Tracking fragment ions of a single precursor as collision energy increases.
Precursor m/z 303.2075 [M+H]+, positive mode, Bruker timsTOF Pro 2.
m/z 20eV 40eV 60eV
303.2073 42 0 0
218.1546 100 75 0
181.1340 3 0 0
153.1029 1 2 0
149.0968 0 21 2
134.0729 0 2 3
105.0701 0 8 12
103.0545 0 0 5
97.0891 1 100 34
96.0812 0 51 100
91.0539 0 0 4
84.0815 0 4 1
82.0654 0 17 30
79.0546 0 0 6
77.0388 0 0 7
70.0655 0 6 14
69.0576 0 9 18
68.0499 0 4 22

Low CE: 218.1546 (C14H20NO+) most intense. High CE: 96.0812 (C6H10N+) most intense.
Q: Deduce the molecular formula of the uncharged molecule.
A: C18H26N2O2
Q: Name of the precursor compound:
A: N-cyclopropyl-1-[2-(2,6-dimethylphenoxy)ethyl]pyrrolidine-2-carboxamide
Q: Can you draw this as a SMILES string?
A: Cc1cccc(C)c1OCCN1CCCC1C(=O)NC1CC1
